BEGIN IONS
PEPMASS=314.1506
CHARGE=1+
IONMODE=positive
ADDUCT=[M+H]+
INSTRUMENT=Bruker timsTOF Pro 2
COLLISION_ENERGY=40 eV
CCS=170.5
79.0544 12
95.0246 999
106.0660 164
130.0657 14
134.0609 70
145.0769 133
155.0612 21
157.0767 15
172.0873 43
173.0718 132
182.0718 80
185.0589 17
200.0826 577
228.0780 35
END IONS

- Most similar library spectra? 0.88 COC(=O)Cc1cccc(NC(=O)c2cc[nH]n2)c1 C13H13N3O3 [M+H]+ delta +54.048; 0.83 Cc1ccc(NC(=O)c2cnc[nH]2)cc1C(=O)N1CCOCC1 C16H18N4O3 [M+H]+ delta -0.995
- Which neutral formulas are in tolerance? C10H25ClN5O2P (-0.4 ppm), C11H25Cl2N5O (-0.9 ppm), C17H19N3O3 (+2.2 ppm), C10H24FN5OS2 (+8.6 ppm), C15H18F3N3O (+10.0 ppm); 35 CHNOPSFCl formulas within 10 ppm
- What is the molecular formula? C17H19N3O3
- Assign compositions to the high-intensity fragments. 200.0826 C11H10N3O+; 106.0660 C7H8N+; 95.0246 C4H3N2O+
- Tentative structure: O=C(O)Cc1cccc(NC(=O)c2ccnn2CC2CCC2)c1
- Which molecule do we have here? 2-{3-[1-(cyclobutylmethyl)-1H-pyrazole-5-amido]phenyl}acetic acid
